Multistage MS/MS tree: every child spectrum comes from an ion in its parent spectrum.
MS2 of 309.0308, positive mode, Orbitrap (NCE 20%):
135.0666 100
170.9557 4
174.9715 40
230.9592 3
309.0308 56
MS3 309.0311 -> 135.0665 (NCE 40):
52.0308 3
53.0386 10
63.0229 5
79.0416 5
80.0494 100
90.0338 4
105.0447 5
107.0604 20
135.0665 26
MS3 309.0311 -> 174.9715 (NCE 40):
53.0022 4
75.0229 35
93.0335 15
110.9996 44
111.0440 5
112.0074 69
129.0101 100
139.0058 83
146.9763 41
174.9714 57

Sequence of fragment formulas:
C13H11Cl2N4O+ -(C7H4Cl2O)-> C6H7N4+
C13H11Cl2N4O+ -(C6H6N4)-> C7H5Cl2O+
What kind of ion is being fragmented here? [M+H]+. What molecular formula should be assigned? C13H10Cl2N4O. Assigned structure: n1[nH]nc2ccc(NCc3cc(Cl)cc(Cl)c3O)cc12.
